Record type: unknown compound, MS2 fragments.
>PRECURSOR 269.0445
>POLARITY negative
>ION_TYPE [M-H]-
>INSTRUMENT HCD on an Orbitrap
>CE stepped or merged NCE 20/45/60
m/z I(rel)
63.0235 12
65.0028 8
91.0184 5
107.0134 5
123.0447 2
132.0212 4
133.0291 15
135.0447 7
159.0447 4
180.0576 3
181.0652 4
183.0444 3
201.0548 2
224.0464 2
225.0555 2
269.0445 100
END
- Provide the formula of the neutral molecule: C15H10O5
- Class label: Phenylpropanoids and polyketides > Isoflavonoids > Isoflav-2-enes
- Molecular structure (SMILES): O=c1c(-c2ccc(O)cc2)coc2cc(O)cc(O)c12
- Compound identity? genistein
